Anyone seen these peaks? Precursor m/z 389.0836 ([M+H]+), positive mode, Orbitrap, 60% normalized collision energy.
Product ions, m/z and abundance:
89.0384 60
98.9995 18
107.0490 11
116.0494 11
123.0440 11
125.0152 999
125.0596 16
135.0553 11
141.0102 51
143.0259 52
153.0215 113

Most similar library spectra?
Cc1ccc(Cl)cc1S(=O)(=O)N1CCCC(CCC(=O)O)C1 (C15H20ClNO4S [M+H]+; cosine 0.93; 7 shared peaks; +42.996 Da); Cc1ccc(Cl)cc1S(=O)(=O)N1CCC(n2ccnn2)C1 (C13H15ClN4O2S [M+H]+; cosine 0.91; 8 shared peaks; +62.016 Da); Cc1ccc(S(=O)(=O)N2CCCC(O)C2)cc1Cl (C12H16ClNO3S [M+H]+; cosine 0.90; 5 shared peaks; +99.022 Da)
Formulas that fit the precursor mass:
C11H16F4N6OS2 (0.0 ppm), C18H17ClN4O2S (+0.6 ppm), C20H18Cl2N2O2 (+4.6 ppm); 103 CHNOPSFCl formulas within 5 ppm
Which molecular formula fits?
C18H17ClN4O2S
Informative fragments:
125.0152 = chlorobenzyl
Double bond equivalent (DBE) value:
12
What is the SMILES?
Cc1ccc(Cl)cc1S(=O)(=O)N1CC(n2cc(-c3ccccc3)nn2)C1
